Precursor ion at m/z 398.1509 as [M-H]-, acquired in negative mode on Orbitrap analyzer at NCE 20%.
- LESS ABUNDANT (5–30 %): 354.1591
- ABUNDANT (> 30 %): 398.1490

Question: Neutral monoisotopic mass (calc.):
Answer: 399.1583
Question: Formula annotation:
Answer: C24H21N3O3
Question: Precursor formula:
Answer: C24H20N3O3-
Question: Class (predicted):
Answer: Organoheterocyclic compounds > Benzimidazoles
Question: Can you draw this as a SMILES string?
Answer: O=C(O)c1ccc2c(c1)nc(NC(=O)c1ccccc1)n2CCCc1ccccc1
